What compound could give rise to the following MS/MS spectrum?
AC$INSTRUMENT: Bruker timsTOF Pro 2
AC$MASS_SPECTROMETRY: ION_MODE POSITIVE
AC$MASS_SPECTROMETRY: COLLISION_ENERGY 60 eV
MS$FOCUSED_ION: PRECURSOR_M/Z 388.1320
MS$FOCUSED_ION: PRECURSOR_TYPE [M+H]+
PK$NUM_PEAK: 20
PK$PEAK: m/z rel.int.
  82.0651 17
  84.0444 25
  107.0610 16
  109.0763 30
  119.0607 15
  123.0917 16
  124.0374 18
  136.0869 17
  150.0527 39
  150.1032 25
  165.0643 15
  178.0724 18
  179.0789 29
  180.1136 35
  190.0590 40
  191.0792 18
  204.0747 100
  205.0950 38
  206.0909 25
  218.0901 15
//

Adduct [M+H]+ -> M = 388.1320 - 1.0073 = 387.1247 Da
Taking C14H21F4N3O3S from the 127 candidates at 10 ppm (+1.9 ppm error, RDBE 4).
Main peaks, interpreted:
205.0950 C9H12F3N2+, loss of C5H10FNO3S
204.0747 C8H9F3N3+, loss of C6H13FO3S
191.0792 C8H10F3N2+, loss of C6H12FNO3S
180.1136 C9H14N3O+, loss of C5H8F4O2S
179.0789 C7H10F3N2+, loss of C7H12FNO3S
109.0763 C6H9N2+, loss of C8H13F4NO3S
84.0444 C4H6NO+, loss of C10H16F4N2O2S
Structural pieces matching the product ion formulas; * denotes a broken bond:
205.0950 *CC(*)c1c(C)nn(CC(F)(F)F)c1C
191.0792 *C(*)c1c(C)nn(CC(F)(F)F)c1C
180.1136 *N1CCOCC1c1c(C)nn(*)c1C
179.0789 *c1c(C)nn(CC(F)(F)F)c1C
This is 3-[3,5-dimethyl-1-(2,2,2-trifluoroethyl)-1H-pyrazol-4-yl]-4-(3-fluoropropanesulfonyl)morpholine (C14H21F4N3O3S): Cc1nn(CC(F)(F)F)c(C)c1C1COCCN1S(=O)(=O)CCCF
